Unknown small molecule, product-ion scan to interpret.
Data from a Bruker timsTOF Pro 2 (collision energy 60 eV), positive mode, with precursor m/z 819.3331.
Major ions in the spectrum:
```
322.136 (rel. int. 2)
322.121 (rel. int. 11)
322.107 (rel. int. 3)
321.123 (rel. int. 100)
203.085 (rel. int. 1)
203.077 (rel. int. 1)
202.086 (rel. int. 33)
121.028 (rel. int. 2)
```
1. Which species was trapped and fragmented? [2M+H]+
2. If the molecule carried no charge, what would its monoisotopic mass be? 409.1638
3. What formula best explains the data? C22H23N3O5
4. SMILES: COC(=O)CNC(=O)c1ccc(NC(=O)c2ccc(N3CCCCC3=O)cc2)cc1
